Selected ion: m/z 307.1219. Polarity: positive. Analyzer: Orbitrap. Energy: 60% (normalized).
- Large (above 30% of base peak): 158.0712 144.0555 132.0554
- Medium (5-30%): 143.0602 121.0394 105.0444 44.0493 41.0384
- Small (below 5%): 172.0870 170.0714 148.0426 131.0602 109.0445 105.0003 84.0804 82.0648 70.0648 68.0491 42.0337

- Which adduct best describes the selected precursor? [M+H]+
- What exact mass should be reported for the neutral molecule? 306.1150
- What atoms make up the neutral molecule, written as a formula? C14H18N4O2S
- MS2 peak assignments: 158.0712 C9H8N3+, 144.0555 C8H6N3+, 132.0554 C7H6N3+, 105.0444 C6H5N2+, 41.0384 C3H5+
- Structure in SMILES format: CN(CC1CN(c2cccc(C#N)n2)C1)S(=O)(=O)C1CC1
